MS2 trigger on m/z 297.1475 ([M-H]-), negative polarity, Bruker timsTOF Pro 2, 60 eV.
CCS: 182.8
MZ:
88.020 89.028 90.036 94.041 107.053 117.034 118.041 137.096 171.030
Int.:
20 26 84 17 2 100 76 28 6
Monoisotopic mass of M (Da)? 298.1542. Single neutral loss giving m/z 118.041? C9H13N3O. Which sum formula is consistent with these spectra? C15H18N6O. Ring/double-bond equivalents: 10. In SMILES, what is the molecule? CC(C)Cc1cc(NC(=O)c2ccc3[nH]nnc3c2)n(C)n1.
